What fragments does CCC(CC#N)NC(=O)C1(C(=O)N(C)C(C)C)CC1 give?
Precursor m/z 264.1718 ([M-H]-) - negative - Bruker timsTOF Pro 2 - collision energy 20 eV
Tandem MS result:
98.061 (67, C5H8NO-), 140.108 (46, C8H14NO-), 183.114 (166, C9H15N2O2-), 223.145 (999, C12H19N2O2-), 264.172 (974, C14H22N3O2-)
